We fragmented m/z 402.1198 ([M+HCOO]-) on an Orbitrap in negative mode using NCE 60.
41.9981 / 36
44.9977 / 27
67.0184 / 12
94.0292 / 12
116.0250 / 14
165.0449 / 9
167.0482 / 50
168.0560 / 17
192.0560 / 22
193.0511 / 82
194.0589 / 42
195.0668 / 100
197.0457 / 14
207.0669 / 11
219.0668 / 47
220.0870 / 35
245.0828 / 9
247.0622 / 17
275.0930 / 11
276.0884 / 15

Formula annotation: C20H15N5O2
Report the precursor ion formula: C21H16N5O4-
MS2 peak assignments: 192.0560 C12H6N3-; 167.0482 C10H5N3-; 41.9981 CNO-
Structural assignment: c1cncc(-c2cc(C(=O)NCC#C)c3cnn(Cc4ccco4)c3n2)c1
